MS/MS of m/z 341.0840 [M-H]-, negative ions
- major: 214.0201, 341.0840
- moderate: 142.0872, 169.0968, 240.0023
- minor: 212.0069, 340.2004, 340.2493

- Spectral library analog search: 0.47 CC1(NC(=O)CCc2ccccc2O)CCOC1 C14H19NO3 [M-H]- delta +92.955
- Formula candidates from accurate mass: C11H17ClF2N4O4 (+1.9 ppm), C17H20F2OS2 (-3.2 ppm), C16H20Cl2N2O2 (+3.2 ppm), C15H20ClN2O3P (+3.7 ppm); 99 CHNOPSFCl formulas within 10 ppm
- From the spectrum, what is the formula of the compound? C16H20Cl2N2O2
- Can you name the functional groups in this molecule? urea, benzene ring, aryl chloride
- Assigned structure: CC1OCCC1NC(=O)NC1CC(c2ccc(Cl)c(Cl)c2)C1
- Which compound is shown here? 1-[(2R,3R)-2-methyloxolan-3-yl]-3-[(1r,3r)-3-(3,4-dichlorophenyl)cyclobutyl]urea
- Instrument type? Bruker timsTOF Pro 2
- Collision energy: 20 eV
- Collision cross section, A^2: 188.7
